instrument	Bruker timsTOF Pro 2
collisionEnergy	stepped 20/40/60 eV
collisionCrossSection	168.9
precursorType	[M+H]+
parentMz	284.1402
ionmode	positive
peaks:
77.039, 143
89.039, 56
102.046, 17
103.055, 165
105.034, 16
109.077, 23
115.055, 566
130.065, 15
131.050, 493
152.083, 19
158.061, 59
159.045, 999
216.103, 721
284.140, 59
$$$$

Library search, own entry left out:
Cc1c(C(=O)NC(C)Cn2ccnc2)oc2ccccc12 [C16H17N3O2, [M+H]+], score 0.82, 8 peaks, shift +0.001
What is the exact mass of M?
283.1321
Candidate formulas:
C10H23Cl2N5 (-0.5 ppm), C8H19ClFN7O (+2.0 ppm), C16H17N3O2 (+3.0 ppm), C15H22ClNO2 (-3.5 ppm), C9H14FN9O (+8.4 ppm); 20 CHNOPSFCl formulas within 10 ppm
Molecular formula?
C16H17N3O2
Assigned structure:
CC(Cn1cccn1)NC(=O)C1=Cc2ccccc2OC1
